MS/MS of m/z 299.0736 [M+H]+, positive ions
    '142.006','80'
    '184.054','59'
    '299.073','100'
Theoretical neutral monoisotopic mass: 298.0655
What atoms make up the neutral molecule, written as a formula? C12H15ClN4OS
What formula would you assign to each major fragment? 184.054 C7H10N3OS+; 142.006 C6H5ClNO+
DBE: 7
What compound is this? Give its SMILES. CC(C)Cc1nnc(NC(=O)c2cc(Cl)cn2C)s1
Which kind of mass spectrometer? Bruker timsTOF Pro 2
Collision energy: 20 eV
Collision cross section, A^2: 170.8
